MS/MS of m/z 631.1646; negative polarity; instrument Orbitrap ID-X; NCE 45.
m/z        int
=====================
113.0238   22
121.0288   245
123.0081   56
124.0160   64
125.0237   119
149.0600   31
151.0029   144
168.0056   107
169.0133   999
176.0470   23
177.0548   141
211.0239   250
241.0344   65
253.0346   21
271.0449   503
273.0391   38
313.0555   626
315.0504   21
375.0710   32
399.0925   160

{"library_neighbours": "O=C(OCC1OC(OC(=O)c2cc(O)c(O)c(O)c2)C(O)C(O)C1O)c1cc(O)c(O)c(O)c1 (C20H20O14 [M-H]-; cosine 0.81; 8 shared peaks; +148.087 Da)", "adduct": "[M-H]-", "formula": "C30H32O15", "fragments": "399.0925 C17H19O11-, 313.0555 C13H13O9-, 271.0449 C11H11O8-, 211.0239 C9H7O6-, 177.0548 C10H9O3-, 169.0133 C7H5O5-, 151.0029 C7H3O4-, 121.0288 C7H5O2-", "diagnostic_ions": "169.0133 = gallate", "class": "Prenol lipids", "name": "galloylpaeoniflorin", "smiles": "C1C2C3(O)CC4(C)OC(O3)C2(COC(=O)c2ccccc2)C14OC1OC(COC(=O)c2cc(O)c(O)c(O)c2)C(O)C(O)C1O"}
